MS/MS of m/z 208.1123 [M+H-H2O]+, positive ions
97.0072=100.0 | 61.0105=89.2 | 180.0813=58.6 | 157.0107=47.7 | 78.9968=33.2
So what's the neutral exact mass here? 225.1154. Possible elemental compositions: C7H17ClFN5 (-0.3 ppm), C15H15NO (+1.0 ppm), C5H13F2N7O (+2.8 ppm), C7H19N3O3S (+3.9 ppm), C12H16FNO2 (-4.1 ppm). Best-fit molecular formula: C15H15NO. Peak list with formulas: 180.0813 C13H10N+. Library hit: OG-L002. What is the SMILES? NC1CC1c1ccc(-c2cccc(O)c2)cc1. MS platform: Orbitrap ID-X. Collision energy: NCE 60.
